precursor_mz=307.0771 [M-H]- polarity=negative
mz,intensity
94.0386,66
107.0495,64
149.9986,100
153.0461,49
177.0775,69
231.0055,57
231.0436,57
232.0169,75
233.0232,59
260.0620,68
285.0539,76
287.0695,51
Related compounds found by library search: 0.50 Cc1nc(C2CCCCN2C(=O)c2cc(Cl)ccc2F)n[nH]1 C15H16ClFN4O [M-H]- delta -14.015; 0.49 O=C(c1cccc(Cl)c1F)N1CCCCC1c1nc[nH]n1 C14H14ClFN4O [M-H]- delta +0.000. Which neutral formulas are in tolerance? C14H14ClFN4O (+1.2 ppm), C14H22ClFS2 (+2.7 ppm), C12H13FN6OS (-3.8 ppm), C10H20F3O3PS (+6.8 ppm), C11H18ClFN4OS (-9.8 ppm); 66 CHNOPSFCl formulas within 10 ppm. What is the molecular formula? C14H14ClFN4O. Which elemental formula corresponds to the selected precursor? C14H13ClFN4O-. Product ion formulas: 287.0695 C14H12ClN4O-, 260.0620 C13H11ClN3O-, 233.0232 C10H6ClN4O-, 232.0169 C10H5ClN4O-, 231.0436 C11H8ClN4-, 177.0775 C8H9N4O-. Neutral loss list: FH (hydrogen fluoride) to 287.0695. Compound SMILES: C1CCCN(C(=O)c2cc(Cl)ccc2F)C1c1nc[nH]n1. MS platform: Bruker timsTOF Pro 2. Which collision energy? 40 eV. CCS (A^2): 233.4.
